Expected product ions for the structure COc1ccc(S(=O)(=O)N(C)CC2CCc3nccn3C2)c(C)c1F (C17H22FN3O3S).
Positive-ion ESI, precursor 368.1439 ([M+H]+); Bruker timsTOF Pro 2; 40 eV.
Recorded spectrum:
strong (>30%): 121.076 122.084 82.053 368.144
medium (5-30%): 150.103 136.100 96.068 95.060 164.119 84.081 107.061 203.018 165.126 135.092
weak (<5%): 137.099 108.068
Collision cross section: 181.8
